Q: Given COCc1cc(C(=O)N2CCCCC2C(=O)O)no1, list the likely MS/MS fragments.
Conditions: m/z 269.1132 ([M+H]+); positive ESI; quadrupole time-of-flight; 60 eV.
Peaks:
140.0348 100
110.0611 13
82.0655 11
84.0817 10
158.0450 7
151.0875 6
80.0501 5
82.0297 3
106.0655 3
94.0657 3
77.0401 3
109.0161 2
96.0089 2
